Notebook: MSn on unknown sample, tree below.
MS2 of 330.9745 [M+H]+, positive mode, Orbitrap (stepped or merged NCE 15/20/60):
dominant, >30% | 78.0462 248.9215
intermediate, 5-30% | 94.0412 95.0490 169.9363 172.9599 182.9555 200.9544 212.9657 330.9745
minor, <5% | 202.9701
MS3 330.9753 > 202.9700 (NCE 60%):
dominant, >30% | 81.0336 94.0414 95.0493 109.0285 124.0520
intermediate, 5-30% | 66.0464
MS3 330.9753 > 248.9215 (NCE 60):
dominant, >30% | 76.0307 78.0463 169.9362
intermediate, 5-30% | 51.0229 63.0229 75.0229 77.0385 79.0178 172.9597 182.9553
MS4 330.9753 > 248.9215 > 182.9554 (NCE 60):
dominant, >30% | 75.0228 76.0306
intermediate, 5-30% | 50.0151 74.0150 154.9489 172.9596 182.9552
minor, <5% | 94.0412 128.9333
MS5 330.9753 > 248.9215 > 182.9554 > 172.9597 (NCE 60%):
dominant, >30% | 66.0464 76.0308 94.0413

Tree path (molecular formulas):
C11H12BrN2O3S+ -(C4H6N2)-> C7H6BrO3S+
- Formula: C11H11BrN2O3S
- Report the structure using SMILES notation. c1(OC)cc(S(=O)(=O)n2ccc(C)n2)ccc1Br
